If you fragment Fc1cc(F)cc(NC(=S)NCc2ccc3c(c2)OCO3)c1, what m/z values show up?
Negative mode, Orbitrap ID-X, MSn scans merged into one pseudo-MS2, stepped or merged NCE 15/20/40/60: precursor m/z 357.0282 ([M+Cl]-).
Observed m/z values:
    57.9756 [0.065]
    87.0114 [0.041]
    88.0192 [0.117]
    108.0255 [0.069]
    128.0316 [0.831]
    159.0326 [0.048]
    192.0120 [0.110]
    321.0509 [1.000]
